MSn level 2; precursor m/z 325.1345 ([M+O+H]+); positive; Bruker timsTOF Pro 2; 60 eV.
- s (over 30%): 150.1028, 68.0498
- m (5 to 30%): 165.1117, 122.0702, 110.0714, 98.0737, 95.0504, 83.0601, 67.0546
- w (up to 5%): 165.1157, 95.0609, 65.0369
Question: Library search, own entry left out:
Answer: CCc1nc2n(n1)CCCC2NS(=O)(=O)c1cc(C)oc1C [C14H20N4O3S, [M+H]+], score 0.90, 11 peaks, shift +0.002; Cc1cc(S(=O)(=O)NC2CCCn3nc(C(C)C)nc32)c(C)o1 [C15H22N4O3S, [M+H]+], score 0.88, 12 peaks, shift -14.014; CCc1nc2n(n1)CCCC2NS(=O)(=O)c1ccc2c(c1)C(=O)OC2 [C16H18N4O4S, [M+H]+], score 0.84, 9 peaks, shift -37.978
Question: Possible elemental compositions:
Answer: C10H20N4O7 (-2.9 ppm), C15H26Cl2O2 (+4.3 ppm), C16H18F2N2O2 (-4.3 ppm), C7H20F3N6O2P (-4.7 ppm), C9H21ClN8S (+8.0 ppm); 35 CHNOPSFCl formulas within 10 ppm
Question: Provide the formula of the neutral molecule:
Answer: C16H18F2N2O2
Question: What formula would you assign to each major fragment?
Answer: 110.0714 C7H10O+, 98.0737 C6H10O+, 68.0498 C4H6N+
Question: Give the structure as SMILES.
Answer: C1CCOC(C(C)C)CN1C(=O)c1c(F)cc(C#N)cc1F
Question: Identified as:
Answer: 3,5-difluoro-4-[2-(propan-2-yl)-1,4-oxazepane-4-carbonyl]benzonitrile
